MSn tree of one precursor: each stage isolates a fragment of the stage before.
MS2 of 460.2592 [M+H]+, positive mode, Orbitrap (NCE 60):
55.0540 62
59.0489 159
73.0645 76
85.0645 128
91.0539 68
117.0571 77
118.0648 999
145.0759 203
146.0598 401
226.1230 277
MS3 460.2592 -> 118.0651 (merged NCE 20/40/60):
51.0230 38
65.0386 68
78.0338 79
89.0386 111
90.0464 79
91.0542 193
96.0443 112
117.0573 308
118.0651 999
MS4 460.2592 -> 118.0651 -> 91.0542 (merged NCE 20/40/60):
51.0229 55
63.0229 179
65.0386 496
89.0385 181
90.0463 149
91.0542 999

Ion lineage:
C28H34N3O3+ -(C20H26N2O3)-> C8H8N+ -(CHN)-> C7H7+
Candidate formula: C28H33N3O3
Assigned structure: O(C)Cc1ccc(-c2ccc(N(CC(N)C(C)OC)C(=O)C3CC3c3ccccn3)cc2)cc1
